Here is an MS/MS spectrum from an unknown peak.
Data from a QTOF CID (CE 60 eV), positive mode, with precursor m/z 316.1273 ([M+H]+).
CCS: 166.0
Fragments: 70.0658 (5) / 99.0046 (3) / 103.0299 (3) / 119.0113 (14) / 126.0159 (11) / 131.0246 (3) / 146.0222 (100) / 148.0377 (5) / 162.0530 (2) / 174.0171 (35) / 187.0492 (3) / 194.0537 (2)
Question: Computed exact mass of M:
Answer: 315.1195
Question: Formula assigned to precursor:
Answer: C14H17F3N3O2+
Question: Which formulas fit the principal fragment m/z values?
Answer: 174.0171 C7H3F3NO+; 146.0222 C6H3F3N+; 70.0658 C4H8N+
Question: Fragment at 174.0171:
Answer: C7H3F3NO+
Question: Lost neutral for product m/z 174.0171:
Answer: C7H14N2O
Question: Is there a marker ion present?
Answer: 70.0658 = pyrrolinium (proline/pyrrolidine immonium)
Question: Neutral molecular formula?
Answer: C14H16F3N3O2
Question: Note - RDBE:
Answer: 7
Question: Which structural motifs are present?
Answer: amide; pyridine; pyrrolidine; trifluoromethyl
Question: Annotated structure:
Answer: C(=O)(NC1CCN(C(=O)CC)C1)c1ccncc1C(F)(F)F
